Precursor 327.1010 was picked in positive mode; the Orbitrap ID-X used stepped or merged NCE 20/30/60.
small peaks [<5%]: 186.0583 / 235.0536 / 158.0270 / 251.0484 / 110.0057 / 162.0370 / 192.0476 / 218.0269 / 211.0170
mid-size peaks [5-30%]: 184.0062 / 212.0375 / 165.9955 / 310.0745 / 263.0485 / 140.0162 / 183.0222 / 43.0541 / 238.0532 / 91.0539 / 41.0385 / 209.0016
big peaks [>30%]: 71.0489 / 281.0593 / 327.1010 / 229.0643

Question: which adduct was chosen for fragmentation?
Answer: [M+H]+
Question: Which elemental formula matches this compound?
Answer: C14H18N2O5S
Question: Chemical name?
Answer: ethyl 4-carbamoyl-3-methyl-5-[(tetrahydrofuran-2-ylcarbonyl)amino]thiophene-2-carboxylate
Question: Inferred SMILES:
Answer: CCOC(=O)c1sc(NC(=O)C2CCCO2)c(C(N)=O)c1C
